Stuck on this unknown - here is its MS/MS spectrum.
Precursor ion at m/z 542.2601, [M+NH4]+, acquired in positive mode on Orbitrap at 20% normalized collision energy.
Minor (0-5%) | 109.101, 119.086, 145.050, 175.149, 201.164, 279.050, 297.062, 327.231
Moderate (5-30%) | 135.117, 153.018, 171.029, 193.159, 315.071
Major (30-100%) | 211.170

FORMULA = C26H36O11
SMILES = CC1=CC(=O)CC(C)(C)C1CCC(C)OC1OC(COC(=O)c2cc(O)c(O)c(O)c2)C(O)C(O)C1O
